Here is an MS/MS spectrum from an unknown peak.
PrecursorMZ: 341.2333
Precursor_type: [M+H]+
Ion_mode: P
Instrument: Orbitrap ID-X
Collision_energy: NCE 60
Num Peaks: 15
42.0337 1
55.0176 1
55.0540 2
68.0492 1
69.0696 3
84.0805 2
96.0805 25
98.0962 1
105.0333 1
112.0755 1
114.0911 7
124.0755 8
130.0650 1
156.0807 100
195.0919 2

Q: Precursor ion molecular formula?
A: C20H29N4O+
Q: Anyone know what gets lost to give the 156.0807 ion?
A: C9H19N3O
Q: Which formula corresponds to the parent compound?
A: C20H28N4O
Q: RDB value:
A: 9
Q: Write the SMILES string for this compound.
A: CN(C)C1CCCN(CC(=O)NCCc2cccc3cccnc23)C1
